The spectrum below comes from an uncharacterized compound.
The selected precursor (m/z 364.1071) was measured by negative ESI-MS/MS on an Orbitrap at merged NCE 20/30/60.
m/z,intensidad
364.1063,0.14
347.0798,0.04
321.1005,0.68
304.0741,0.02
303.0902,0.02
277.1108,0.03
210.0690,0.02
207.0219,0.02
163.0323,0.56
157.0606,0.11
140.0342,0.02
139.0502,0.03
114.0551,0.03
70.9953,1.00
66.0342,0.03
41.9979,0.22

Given [M-H]-, one obtains M = 364.1071 + 1.0073 = 365.1144 Da.
Candidate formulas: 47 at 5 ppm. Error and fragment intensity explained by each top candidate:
C13H21F2N5OS2 -3.2 ppm, 97%
C13H27ClF2NO2PS -3.5 ppm, 94%
C15H19N5O4S -3.8 ppm, 100%
Under C15H19N5O4S, m/z 303.0902 reads as C14H15N4O2S-; under C13H21F2N5OS2 it has no valid formula.
Record: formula C15H19N5O4S; mass accuracy -3.8 ppm; RDBE 9; chosen by fragment support.
Reading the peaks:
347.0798 C15H15N4O4S-, loss of ammonia (H3N)
321.1005 C14H17N4O3S-, loss of isocyanic acid (CHNO)
163.0323 C8H7N2S-, loss of C7H11N3O4
139.0502 C6H7N2O2-, loss of C9H11N3O2S
41.9979 CNO-, loss of C14H18N4O3S; cyanate
Record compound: EiM08-09953 [C15H19N5O4S] c1(-n2cccc2)nc(C)c(C(=O)NC(CCCNC(N)=O)C(=O)O)s1
